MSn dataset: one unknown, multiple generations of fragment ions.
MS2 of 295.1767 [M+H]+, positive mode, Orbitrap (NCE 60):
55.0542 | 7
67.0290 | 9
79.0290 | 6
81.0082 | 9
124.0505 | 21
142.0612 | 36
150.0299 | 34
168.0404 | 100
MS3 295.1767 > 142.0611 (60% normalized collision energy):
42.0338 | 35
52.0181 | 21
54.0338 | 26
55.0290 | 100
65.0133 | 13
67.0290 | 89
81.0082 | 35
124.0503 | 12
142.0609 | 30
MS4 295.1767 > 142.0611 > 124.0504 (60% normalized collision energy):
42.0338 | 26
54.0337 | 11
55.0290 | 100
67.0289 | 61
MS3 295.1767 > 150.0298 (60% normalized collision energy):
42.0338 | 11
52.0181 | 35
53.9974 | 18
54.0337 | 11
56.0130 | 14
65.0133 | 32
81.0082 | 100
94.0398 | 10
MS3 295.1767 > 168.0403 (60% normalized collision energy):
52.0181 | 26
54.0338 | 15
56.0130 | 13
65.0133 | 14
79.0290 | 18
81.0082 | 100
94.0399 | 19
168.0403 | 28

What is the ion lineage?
C14H23N4O3+ -(C9H15NO)-> C5H8N3O2+ -(H2O)-> C5H6N3O+
C14H23N4O3+ -(C8H19NO)-> C6H4N3O2+
C14H23N4O3+ -(C8H17N)-> C6H6N3O3+
Which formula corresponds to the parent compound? C14H22N4O3
SMILES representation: COC(=O)c1cc(NC(=O)NCC2(C(C)C)CC2)n(C)n1
Compound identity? methyl 1-methyl-5-[({[1-(propan-2-yl)cyclopropyl]methyl}carbamoyl)amino]-1H-pyrazole-3-carboxylate
